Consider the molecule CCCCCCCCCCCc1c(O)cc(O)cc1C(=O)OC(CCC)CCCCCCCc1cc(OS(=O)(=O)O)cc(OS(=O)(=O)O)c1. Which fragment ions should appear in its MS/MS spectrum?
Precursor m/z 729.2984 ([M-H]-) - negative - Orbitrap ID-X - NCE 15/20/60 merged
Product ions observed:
**TALL, above 30% of base peak** 279.1949, 289.1794
**MEDIUM, 5-30%** 79.9569, 91.0185, 261.1845, 263.2001, 359.1509, 649.3403
